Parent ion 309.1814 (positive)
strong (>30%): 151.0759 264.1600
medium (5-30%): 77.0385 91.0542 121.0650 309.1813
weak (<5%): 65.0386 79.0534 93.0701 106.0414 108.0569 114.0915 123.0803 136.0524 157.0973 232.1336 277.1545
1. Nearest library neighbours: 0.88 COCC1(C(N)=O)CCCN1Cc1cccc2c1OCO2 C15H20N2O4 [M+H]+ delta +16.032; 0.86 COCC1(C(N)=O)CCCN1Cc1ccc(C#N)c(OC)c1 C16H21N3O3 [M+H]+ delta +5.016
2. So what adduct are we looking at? [M+H]+
3. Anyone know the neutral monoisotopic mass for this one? 308.1736
4. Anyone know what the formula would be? C16H24N2O4
5. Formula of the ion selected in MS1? C16H25N2O4+
6. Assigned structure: COCC1(C(N)=O)CCCN1Cc1cc(OC)cc(OC)c1
7. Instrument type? Bruker timsTOF Pro 2
8. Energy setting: stepped 20/40/60 eV
9. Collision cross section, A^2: 174.1
